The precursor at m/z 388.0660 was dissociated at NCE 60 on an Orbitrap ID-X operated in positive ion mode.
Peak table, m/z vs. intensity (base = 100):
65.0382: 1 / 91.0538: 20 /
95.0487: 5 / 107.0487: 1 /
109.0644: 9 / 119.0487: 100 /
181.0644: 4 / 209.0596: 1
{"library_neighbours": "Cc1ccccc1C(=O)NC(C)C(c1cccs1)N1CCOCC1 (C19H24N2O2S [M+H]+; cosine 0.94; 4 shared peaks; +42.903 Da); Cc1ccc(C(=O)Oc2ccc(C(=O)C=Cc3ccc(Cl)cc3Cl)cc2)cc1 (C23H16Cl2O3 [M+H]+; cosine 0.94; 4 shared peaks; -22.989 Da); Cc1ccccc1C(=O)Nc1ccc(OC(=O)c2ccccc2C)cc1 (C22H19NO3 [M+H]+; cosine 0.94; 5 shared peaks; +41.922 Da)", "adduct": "[M+H]+", "formula": "C19H17NO4S2", "fragments": "119.0487 C8H7O+, 109.0644 C7H9O+, 95.0487 C6H7O+, 91.0538 C7H7+", "groups": "amide; methoxy; sulfonamide; benzene ring; thiophene", "smiles": "c1cc(N(C(=O)c2ccccc2C)S(=O)(=O)c2cccs2)ccc1OC"}
